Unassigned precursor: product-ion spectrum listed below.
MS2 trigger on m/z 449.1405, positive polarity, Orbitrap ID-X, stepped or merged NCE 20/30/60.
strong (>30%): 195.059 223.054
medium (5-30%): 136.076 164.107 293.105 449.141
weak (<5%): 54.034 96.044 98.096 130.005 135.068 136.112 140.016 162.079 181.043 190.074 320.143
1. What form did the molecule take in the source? [M+H]+
2. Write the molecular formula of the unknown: C21H25ClN4O3S
3. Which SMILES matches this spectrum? Cc1nc2n(c(=O)c1C)C(CC(=O)N1CCC(COc3ccncc3Cl)CC1)CS2
